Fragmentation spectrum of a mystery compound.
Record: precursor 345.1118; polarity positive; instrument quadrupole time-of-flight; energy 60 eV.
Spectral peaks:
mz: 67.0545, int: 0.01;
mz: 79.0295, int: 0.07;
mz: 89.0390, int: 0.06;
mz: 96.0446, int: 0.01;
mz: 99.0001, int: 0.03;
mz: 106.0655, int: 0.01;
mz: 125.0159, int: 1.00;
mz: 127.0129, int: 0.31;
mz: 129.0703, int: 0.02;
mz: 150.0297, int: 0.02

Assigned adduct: [M+H]+. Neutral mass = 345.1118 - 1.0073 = 344.1045 Da.
formula_candidates=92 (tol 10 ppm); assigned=C17H17ClN4O2; error=+1.5 ppm; rdbe=11
Observed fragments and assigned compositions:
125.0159 C7H6Cl+, loss of C10H12N4O2; chlorobenzyl
89.0390 C7H5+, loss of C10H13ClN4O2
79.0295 C4H3N2+, loss of C13H15ClN2O2
The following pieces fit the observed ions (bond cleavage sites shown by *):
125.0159 *C(*)c1ccc(Cl)cc1
79.0295 *c1nccnc1*
Assigned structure NC(=O)c1nccnc1C(=O)NC1CCCC1c1ccc(Cl)cc1; molecular formula C17H17ClN4O2.
